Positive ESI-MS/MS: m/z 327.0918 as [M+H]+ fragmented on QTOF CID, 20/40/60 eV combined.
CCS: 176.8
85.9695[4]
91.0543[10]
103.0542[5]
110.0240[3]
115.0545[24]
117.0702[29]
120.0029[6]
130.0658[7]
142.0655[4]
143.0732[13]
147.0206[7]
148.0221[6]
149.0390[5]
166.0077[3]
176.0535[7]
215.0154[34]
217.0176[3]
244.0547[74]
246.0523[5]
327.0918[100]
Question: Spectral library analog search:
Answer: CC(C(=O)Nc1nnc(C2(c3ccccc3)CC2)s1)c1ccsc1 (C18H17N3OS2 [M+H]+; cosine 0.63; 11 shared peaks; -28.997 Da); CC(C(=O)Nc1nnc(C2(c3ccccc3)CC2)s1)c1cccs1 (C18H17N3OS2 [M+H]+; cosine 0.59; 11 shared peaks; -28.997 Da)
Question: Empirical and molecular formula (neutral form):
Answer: C16H14N4O2S
Question: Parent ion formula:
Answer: C16H15N4O2S+
Question: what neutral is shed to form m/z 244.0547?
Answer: C4H5NO
Question: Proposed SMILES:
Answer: Cc1cc(C(=O)Nc2nnc(C3(c4ccccc4)CC3)s2)no1
